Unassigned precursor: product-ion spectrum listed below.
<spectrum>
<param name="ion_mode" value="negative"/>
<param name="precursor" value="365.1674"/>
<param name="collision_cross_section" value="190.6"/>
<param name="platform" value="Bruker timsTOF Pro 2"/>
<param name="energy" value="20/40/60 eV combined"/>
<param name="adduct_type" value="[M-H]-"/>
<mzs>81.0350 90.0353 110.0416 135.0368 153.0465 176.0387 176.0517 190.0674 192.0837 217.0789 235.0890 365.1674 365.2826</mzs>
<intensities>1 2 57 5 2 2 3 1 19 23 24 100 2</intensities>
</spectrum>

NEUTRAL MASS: 366.1744
FRAGMENTS: 235.0890 C12H12FN2O2-; 217.0789 C12H10FN2O-; 110.0416 C6H5FN-
FORMULA: C22H23FN2O2
RDBE: 12
SMILES: CC1CC1C(=O)Nc1ccc(F)cc1C(=O)NC1CCc2ccccc2C1
NAME: 5-fluoro-2-(2-methylcyclopropaneamido)-N-(1,2,3,4-tetrahydronaphthalen-2-yl)benzamide
